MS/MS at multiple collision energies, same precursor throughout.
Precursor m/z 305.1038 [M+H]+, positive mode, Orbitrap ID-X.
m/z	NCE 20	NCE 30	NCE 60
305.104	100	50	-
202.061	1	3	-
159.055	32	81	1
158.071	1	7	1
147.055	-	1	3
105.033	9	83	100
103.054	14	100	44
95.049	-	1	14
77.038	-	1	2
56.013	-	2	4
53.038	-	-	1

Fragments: 159.055 C9H7N2O+
Formula: C17H12N4O2
Smiles: O=c1c2ccccc2ncn1Cc1nnc(-c2ccccc2)o1
Name: 3-[(5-phenyl-1,3,4-oxadiazol-2-yl)methyl]quinazolin-4(3H)-one
